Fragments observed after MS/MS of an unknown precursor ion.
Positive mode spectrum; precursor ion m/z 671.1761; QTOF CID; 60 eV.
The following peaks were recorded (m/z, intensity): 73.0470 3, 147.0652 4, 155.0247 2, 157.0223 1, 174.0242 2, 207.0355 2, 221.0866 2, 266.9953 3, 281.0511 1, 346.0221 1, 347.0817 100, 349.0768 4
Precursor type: [2M+Na]+
From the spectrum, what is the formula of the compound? C18H16N2O2S
Count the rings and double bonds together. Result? 12
Present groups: amide; lactam; thioether; benzene ring
Molecular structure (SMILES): c1cccc2c1C(C(=O)N1CC(=O)N(C)c3ccccc31)CS2
